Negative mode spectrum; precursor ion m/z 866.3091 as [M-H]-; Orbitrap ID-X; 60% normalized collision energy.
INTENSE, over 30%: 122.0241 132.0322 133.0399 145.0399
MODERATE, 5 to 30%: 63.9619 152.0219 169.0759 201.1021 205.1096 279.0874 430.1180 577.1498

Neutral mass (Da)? 867.3181. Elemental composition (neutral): C45H50ClN7O7S. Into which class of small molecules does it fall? Diazinanes / Piperazines. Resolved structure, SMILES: CC1(C)CCC(CN2CCN(c3ccc(C(=O)NS(=O)(=O)c4ccc(NCC5CCOCC5)c([N+](=O)[O-])c4)c(Oc4cnc5[nH]ccc5c4)c3)CC2)=C(c2ccc(Cl)cc2)C1. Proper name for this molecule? Venetoclax.
